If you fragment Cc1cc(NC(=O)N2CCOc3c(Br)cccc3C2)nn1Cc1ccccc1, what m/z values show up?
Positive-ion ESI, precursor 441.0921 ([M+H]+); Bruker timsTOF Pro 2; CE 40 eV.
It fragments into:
91.0549 [100.0] <C7H7+>;
132.0580 [4.6];
133.0655 [4.9] <C9H9O+>;
149.0839 [13.5] <C7H9N4+>;
175.0635 [9.8];
184.9603 [8.3] <C7H6BrO+>;
210.9764 [3.0] <C9H8BrO+>;
214.0980 [33.8] <C12H12N3O+>;
228.0030 [37.5] <C9H11BrNO+>;
257.1403 [31.0] <C14H17N4O+>;
441.0935 [4.9] <C21H22BrN4O2+>
CCS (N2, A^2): 197.3
